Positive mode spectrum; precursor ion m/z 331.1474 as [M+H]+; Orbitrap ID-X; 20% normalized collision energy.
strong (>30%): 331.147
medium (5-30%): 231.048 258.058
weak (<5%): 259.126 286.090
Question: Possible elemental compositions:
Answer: C18H22N2O2S (-0.2 ppm), C10H18N8O5 (+0.3 ppm), C16H24FO4P (+1.5 ppm); 28 CHNOPSFCl formulas within 5 ppm
Question: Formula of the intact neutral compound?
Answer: C18H22N2O2S
Question: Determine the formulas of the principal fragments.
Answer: 286.090 C16H16NO2S+; 258.058 C14H12NO2S+; 231.048 C13H11O2S+
Question: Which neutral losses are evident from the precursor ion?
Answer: C2H7N (dimethylamine or ethylamine) to 286.090
Question: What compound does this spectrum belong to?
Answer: ethyl 2-cyano-4-(dimethylamino)-2-(5-methyl-1-benzothien-3-yl)butanoate
Question: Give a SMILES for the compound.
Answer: CCOC(=O)C(C#N)(CCN(C)C)c1csc2ccc(C)cc12
